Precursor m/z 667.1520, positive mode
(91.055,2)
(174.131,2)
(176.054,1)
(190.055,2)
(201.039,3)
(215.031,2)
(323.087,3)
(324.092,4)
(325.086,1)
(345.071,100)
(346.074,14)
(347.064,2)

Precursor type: [2M+Na]+. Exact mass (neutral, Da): 322.0810. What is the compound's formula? C15H18N2O2S2. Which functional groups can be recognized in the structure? sulfonamide, benzene ring, piperidine, thiazole. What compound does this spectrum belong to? 1-phenylmethanesulfonyl-2-(1,3-thiazol-2-yl)piperidine. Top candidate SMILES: O=S(=O)(Cc1ccccc1)N1CCCCC1c1nccs1. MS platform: Bruker timsTOF Pro 2. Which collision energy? 40 eV. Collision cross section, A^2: 245.3.
